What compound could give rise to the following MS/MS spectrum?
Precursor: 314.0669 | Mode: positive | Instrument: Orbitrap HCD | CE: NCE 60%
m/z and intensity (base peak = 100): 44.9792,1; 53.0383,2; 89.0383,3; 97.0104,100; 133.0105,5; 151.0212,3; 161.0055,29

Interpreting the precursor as [M+H]+ gives M = 314.0669 - 1.0073, i.e. 313.0596 Da.
With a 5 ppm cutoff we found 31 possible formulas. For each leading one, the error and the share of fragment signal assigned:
C17H15NOS2 +0.4 ppm, 100%
C9H11N7O4S +1.0 ppm, 100%
C7H13F2N7OS2 +1.7 ppm, 100%
C14H16FNO2S2 -3.3 ppm, 100%
Coverage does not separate C17H15NOS2 from C9H11N7O4S; the formula is C17H15NOS2 (+0.4 ppm, RDBE 11).
Fragment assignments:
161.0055 C9H5OS+, loss of C8H11NS
151.0212 C8H7OS+, loss of C9H9NS
133.0105 C8H5S+, loss of C9H11NOS
97.0104 C5H5S+, loss of C12H11NOS
Formula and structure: C17H15NOS2; O=C(c1cc2ccccc2s1)N(Cc1ccsc1)C1CC1
